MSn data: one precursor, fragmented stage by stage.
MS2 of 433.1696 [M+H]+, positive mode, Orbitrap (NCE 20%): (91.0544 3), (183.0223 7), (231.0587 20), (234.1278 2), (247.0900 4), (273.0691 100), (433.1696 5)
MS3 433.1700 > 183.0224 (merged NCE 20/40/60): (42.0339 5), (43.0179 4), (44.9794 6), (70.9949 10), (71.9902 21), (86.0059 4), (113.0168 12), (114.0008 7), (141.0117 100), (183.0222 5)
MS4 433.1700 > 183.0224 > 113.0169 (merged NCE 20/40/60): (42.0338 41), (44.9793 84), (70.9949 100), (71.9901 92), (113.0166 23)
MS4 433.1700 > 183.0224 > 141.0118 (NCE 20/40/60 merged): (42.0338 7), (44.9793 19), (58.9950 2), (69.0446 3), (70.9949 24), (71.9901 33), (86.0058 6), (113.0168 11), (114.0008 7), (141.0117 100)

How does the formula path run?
C24H25N4O2S+ -(C17H18N2)-> C7H7N2O2S+ -(C3H2O2)-> C4H5N2S+
C24H25N4O2S+ -(C17H18N2)-> C7H7N2O2S+ -(C2H2O)-> C5H5N2OS+
Formula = C24H24N4O2S
Class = Indoles and derivatives / Indoles
Smiles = c1(N(Cc2ccccc2)C(C)=O)nc(C)c(C(=O)NCCc2c[nH]c3ccccc23)s1
